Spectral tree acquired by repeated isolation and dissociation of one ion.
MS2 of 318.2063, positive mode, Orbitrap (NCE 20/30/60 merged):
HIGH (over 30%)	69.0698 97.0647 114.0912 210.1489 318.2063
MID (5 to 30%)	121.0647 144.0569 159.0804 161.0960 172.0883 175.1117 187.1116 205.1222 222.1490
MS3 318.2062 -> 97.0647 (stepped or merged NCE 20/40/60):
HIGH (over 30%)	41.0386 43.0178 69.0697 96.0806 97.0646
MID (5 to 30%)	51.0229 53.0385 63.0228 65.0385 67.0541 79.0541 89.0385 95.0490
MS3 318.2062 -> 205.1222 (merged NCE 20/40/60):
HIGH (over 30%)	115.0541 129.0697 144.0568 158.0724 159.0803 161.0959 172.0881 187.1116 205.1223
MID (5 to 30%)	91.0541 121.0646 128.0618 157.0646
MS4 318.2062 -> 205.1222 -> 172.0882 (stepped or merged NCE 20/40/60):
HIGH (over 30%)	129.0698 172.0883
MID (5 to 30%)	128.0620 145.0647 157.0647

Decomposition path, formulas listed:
C19H28NO3+ -(C13H19NO2)-> C6H9O+
C19H28NO3+ -(C6H11NO)-> C13H17O2+ -(CH5O)-> C12H12O+
- Precursor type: [M+H]+
- Formula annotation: C19H27NO3
- Proposed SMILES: N(CC1(c2ccccc2OC)CCOCC1)C(=O)C1CCCC1
